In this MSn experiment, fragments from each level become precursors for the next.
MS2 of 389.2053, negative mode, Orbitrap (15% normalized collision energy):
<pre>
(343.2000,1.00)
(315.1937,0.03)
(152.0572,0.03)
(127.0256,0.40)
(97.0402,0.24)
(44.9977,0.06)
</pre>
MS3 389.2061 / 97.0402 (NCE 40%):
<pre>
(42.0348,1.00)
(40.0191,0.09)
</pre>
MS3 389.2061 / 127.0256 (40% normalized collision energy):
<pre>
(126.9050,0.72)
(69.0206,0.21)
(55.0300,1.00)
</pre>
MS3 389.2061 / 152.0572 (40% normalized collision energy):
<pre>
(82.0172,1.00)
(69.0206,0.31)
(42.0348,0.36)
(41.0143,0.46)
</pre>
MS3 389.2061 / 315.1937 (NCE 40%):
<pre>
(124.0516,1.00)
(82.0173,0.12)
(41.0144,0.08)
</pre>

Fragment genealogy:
C17H25N8O3-, minus C12H19N3O2 gives C5H6N5O-
Ionized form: [M+HCOO]-. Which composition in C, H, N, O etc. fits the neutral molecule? C16H24N8O. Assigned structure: Cc1nc(C2CCN(C)CC2)c2n1CCN(C(=O)Cn1cnnn1)C2.
